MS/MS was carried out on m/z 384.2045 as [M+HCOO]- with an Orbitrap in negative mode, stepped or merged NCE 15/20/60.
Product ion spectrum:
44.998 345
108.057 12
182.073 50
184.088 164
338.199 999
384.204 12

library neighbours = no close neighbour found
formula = C19H25N5O
neutral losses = CH2O2 (formic acid from the adduct) to 338.199
smiles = Cc1ccc(Nc2cccc(C(=O)NCC3(C)CCNCC3)c2)nn1
name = N-[(4-methylpiperidin-4-yl)methyl]-3-[(6-methylpyridazin-3-yl)amino]benzamide
